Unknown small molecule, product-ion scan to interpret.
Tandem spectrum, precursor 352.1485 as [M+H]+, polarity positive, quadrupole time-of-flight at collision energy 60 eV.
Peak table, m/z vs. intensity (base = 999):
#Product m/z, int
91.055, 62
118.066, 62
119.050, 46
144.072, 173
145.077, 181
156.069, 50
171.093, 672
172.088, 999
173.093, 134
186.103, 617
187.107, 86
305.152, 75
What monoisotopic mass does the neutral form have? 351.1405. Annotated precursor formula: C20H22N3OS+. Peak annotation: 186.103 C11H12N3+; 172.088 C10H10N3+; 171.093 C11H11N2+. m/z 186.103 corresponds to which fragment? C11H12N3+. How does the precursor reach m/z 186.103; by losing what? C9H10OS. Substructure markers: 91.055 = benzyl/tropylium. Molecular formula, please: C20H21N3OS. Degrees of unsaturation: 12. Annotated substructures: amide; thioether; benzene ring; imidazole. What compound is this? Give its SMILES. n1(-c2ccc(C(C)NC(=O)c3ccc(CSC)cc3)cc2)ccnc1. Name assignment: N-{1-[4-(1H-imidazol-1-yl)phenyl]ethyl}-4-[(methylsulfanyl)methyl]benzamide.
